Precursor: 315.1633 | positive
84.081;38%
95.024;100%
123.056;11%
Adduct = [M+H]+
Formula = C14H20F2N4O2
Fragments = 123.056 C6H7N2O+, 95.024 C4H3N2O+, 84.081 C5H10N+
Rdbe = 6
Groups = amide, piperidine, pyrazole
Smiles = C(NC(=O)C1CCCCN1C(=O)c1ccnn1CC)C(F)F
Instrument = Bruker timsTOF Pro 2
Collision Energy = 60 eV
Ccs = 170.1
